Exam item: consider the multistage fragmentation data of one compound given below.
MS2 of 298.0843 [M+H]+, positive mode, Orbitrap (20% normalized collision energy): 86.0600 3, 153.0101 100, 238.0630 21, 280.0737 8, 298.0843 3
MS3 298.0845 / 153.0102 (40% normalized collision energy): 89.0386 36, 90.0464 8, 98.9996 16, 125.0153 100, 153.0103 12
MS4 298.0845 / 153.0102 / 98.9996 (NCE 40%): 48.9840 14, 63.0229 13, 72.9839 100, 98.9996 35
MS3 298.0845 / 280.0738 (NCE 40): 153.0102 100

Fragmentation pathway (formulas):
C14H17ClNO4+, minus C6H11NO3 gives C8H6ClO+, minus C3H2O gives C5H4Cl+
C14H17ClNO4+, minus H2O gives C14H15ClNO3+
Which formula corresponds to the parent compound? C14H16ClNO4
SMILES: c1(C(=O)N2CCOCC2CC(=O)O)cccc(C)c1Cl
Compound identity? 2-[4-(2-chloro-3-methylbenzoyl)morpholin-3-yl]acetic acid
